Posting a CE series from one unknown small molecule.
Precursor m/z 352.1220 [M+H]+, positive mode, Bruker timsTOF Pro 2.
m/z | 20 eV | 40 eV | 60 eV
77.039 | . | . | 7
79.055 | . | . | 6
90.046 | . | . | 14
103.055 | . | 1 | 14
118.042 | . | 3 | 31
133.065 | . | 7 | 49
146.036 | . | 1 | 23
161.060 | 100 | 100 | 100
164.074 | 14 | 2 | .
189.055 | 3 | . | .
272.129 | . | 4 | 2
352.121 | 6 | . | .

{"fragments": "164.074 C6H14NO2S+; 161.060 C10H9O2+; 146.036 C9H6O2+; 133.065 C9H9O+; 118.042 C8H6O+; 103.055 C8H7+; 90.046 C7H6+", "formula": "C17H21NO5S", "smiles": "CCN(C(=O)Cc1coc2cc(OC)ccc12)C1CCS(=O)(=O)C1"}
